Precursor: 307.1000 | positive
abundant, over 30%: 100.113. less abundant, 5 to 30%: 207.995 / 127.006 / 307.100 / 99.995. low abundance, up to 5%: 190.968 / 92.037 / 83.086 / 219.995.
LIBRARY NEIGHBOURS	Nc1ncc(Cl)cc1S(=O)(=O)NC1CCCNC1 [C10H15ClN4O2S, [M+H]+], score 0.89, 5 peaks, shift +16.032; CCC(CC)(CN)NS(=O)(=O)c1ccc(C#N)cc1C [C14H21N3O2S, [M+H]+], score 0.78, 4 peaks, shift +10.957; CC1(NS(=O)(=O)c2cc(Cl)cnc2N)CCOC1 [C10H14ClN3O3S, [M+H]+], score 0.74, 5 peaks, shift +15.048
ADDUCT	[M+H]+
FORMULA	C11H19ClN4O2S
FRAGMENTS	207.995 C5H7ClN3O2S+, 190.968 C5H4ClN2O2S+, 127.006 C5H4ClN2+, 100.113 C6H14N+
SMILES	CC(C)C(C)(CN)NS(=O)(=O)c1cc(Cl)cnc1N
INSTRUMENT	Bruker timsTOF Pro 2
COLLISION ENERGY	20/40/60 eV combined
CCS	170.1
